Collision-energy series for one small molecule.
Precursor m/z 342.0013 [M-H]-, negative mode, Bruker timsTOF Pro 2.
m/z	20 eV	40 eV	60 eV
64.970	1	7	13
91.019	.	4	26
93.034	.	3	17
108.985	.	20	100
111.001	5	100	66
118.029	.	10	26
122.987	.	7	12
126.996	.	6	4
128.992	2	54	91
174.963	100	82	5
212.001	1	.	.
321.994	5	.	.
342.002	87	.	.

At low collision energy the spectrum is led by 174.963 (C6H4ClO2S-); at high energy, 108.985 (C6H2Cl-) takes over.
Fragments: 174.963 C6H4ClO2S-, 128.992 C6H3ClF-, 118.029 C7H4NO-, 111.001 C6H4Cl-, 108.985 C6H2Cl-, 93.034 C6H5O-, 91.019 C6H3O-, 64.970 HO2S-
Formula: C14H11ClFNO4S
Name: N-[(1,3-dioxaindan-5-yl)methyl]-4-chloro-2-fluorobenzene-1-sulfonamide
Smiles: O=S(=O)(NCc1ccc2c(c1)OCO2)c1ccc(Cl)cc1F
